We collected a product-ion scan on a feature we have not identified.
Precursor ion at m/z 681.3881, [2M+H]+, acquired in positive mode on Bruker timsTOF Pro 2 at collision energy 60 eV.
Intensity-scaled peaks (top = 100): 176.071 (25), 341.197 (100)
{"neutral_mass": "340.1899", "precursor_ion": "C38H49N8O4+", "fragments": "341.197 C19H25N4O2+; 176.071 C10H10NO2+", "formula": "C19H24N4O2", "rdbe": "10", "groups": "amide; pyridine; piperidine; pyrazole", "smiles": "Cn1cc(C2CCCN(C(=O)c3cc(=O)[nH]c4c3CCCC4)C2)cn1"}
